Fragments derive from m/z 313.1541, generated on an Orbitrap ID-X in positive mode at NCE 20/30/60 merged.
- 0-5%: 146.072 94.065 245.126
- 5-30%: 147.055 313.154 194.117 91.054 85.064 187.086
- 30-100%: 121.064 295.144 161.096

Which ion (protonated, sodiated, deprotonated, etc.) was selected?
[M+H]+
Formula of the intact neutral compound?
C18H20N2O3
Predicted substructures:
alcohol, methoxy, benzene ring
Propose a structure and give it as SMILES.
COc1ccc(CC(C)(O)CNc2nc3ccccc3o2)cc1
